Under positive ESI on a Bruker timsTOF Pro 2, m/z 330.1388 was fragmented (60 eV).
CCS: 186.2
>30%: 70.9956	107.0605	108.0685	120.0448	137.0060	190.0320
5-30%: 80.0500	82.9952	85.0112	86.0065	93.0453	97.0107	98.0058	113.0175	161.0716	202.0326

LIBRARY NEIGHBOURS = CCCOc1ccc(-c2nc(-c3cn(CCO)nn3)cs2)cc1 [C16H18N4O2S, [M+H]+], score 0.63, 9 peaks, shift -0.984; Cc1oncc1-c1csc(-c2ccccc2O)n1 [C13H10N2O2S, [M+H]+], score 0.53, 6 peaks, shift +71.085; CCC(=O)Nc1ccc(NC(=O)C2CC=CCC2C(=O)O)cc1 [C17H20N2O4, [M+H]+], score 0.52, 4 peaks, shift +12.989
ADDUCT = [M+H]+
FORMULA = C16H19N5OS
PRECURSOR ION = C16H20N5OS+
FRAGMENTS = 202.0326 C11H8NOS+, 86.0065 C3H4NS+
SMILES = CC(C)Oc1ccc(-c2nc(-c3cn(CCN)nn3)cs2)cc1
